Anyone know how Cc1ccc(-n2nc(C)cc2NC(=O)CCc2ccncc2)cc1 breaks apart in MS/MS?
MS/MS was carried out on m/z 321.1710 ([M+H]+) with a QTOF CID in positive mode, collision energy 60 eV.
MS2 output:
mz[132.069] = 1000
mz[106.066] = 747
mz[120.081] = 556
mz[147.092] = 345
mz[77.039] = 234
mz[148.089] = 162
mz[130.066] = 151
mz[79.054] = 131
mz[156.069] = 121
mz[146.085] = 115
mz[144.081] = 109
